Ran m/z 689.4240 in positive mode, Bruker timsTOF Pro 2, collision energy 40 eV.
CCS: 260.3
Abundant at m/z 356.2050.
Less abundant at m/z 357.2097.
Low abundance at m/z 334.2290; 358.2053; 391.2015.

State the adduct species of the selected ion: [2M+Na]+. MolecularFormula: C17H27N5O2. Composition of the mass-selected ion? C34H54N10NaO4+. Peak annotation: 356.2050 C17H27N5NaO2+.
